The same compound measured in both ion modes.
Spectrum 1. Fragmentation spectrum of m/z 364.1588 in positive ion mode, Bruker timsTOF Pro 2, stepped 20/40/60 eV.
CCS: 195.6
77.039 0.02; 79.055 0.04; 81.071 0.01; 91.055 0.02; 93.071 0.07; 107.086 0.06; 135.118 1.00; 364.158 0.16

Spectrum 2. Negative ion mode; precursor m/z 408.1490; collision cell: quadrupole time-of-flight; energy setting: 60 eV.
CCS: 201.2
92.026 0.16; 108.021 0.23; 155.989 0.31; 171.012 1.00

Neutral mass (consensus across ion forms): 363.1515 from 364.1588 as [M+H]+; 363.1508 from 408.1490 as [M+HCOO]-
1. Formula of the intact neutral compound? C19H25NO4S
2. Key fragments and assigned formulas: from the [M+HCOO]- precursor, 171.012 C7H7O3S-, 155.989 C6H4O3S-, 92.026 C6H4O-
3. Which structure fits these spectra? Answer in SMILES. CS(=O)(=O)c1ccc(OCC(=O)NC23CC4CC(CC(C4)C2)C3)cc1
